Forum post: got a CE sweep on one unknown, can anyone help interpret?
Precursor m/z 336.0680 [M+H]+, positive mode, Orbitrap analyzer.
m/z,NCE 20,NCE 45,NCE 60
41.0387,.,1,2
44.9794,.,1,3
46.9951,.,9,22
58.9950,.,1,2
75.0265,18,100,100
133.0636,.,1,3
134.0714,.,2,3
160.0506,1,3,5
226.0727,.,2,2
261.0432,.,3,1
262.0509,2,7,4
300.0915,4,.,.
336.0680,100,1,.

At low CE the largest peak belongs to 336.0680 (C14H15ClN5OS+); by high CE, 75.0265 (C3H7S+) is largest.
FORMULA: C14H14ClN5OS
SMILES: CSCCNc1cnn(-c2nc3ccccc3[nH]2)c(=O)c1Cl
